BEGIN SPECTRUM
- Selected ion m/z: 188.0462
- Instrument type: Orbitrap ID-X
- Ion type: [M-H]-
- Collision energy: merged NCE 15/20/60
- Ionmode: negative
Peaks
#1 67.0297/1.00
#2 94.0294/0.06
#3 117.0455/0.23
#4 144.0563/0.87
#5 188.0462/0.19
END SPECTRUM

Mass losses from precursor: CO2 (carbon dioxide) to 144.0563. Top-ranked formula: C9H7N3O2. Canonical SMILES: O=C(O)c1ccnc(-n2cccn2)c1.
